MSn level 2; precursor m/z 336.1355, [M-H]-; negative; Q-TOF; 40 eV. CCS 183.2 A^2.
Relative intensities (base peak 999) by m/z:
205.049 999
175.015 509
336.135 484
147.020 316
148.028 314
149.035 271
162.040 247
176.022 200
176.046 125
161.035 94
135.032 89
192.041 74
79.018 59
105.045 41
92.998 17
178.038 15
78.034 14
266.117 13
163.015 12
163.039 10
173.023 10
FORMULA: C19H19N3O3
SMILES: Cc1oc2nc[nH]c(=O)c2c1C(=O)NCC1CCCc2ccccc21
